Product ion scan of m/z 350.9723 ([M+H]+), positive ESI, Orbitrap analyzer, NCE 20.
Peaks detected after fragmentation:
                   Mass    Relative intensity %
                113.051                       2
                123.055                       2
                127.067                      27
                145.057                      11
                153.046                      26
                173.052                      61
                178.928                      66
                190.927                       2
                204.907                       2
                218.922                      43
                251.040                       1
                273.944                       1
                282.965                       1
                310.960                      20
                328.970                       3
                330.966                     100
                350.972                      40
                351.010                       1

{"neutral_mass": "349.9649", "precursor_ion": "C10H10BrF2N4OS+", "neutral_losses": "FH (hydrogen fluoride) to 330.966", "formula": "C10H9BrF2N4OS", "rdbe": "7", "smiles": "Cc1cc(C(F)F)nn1CC(=O)Nc1ncc(Br)s1"}
